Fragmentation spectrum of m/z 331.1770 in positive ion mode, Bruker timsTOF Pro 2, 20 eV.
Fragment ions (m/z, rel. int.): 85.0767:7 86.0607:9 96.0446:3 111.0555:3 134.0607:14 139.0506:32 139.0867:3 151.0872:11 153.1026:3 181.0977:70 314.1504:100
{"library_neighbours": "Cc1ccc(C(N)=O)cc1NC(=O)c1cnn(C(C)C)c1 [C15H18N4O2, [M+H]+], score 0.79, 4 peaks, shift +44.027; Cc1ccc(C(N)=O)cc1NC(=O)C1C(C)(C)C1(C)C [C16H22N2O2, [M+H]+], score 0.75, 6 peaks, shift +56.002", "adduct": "[M+H]+", "formula": "C17H22N4O3", "smiles": "CCCc1noc(CCCC(=O)Nc2ccc(C(N)=O)c(C)c2)n1"}
